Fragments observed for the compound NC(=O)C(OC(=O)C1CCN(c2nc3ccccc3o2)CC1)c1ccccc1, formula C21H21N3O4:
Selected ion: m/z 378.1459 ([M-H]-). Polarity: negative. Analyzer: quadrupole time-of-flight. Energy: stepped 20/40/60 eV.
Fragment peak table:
107.037 33 C6H5NO-
107.050 26 C7H7O-
132.032 175
133.041 745 C7H5N2O-
150.056 464 C8H8NO2-
201.104 443 C12H13N2O-
244.109 999 C13H14N3O2-
245.095 349
378.147 809 C21H20N3O4-
